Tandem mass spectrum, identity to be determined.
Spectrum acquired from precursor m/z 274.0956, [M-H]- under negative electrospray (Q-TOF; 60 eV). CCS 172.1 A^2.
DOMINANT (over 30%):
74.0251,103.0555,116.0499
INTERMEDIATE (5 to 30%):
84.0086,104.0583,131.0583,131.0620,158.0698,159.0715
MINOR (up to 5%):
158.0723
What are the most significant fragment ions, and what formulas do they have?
158.0723 C9H8N3-; 158.0698 C4H8N5O2-; 84.0086 C3H2NO2-; 74.0251 C2H4NO2-
Anyone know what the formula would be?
C12H13N5O3
Equivalents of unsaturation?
9
Functional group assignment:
carboxylic acid, amide, benzene ring
Predicted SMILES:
O=C(Cn1nnc(-c2ccc(C)cc2)n1)NCC(=O)O
Known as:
2-{2-[5-(4-methylphenyl)-2H-1,2,3,4-tetrazol-2-yl]acetamido}acetic acid
